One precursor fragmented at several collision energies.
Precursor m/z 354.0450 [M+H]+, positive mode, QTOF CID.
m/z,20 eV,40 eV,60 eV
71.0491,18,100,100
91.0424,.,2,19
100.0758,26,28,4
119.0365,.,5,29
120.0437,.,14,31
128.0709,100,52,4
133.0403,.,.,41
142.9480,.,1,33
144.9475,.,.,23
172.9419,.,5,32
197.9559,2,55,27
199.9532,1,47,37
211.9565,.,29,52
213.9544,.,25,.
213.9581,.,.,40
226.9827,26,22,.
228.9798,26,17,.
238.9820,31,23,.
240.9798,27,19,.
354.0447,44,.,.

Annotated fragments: 238.9820 C9H8BrN2O+; 226.9827 C8H8BrN2O+; 211.9565 C7H5BrN2O+; 142.9480 C5H4Br+; 133.0403 C7H5N2O+; 100.0758 C5H10NO+; 71.0491 C4H7O+
Molecular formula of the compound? C14H16BrN3O3
Tentative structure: COc1ccc(Br)cc1-c1noc(C2OCCC2CN)n1
Compound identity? 1-[(2S,3S)-2-[3-(5-bromo-2-methoxyphenyl)-1,2,4-oxadiazol-5-yl]oxolan-3-yl]methanamine
